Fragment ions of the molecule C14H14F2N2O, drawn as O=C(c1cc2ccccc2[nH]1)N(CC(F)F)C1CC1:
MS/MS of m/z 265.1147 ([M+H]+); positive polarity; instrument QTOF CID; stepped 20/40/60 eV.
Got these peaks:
144.045 100
116.049 31
89.039 68
Ion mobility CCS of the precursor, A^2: 155.7
